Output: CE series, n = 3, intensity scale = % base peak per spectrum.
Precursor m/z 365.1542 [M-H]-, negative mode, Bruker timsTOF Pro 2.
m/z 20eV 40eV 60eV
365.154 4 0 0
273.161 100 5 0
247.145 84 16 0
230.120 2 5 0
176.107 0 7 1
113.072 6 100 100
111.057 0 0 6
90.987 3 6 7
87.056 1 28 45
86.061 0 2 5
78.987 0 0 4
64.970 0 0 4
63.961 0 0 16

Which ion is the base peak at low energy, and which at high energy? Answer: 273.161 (C16H21N2O2-) and 113.072 (C5H9N2O-), respectively.
{"fragments": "273.161 C16H21N2O2-, 247.145 C14H19N2O2-, 113.072 C5H9N2O-, 87.056 C3H7N2O-, 63.961 O2S-", "formula": "C18H26N2O4S", "smiles": "Cc1ccc(CCC(=O)NC(C)C(=O)N2CCS(=O)(=O)CC2)c(C)c1"}
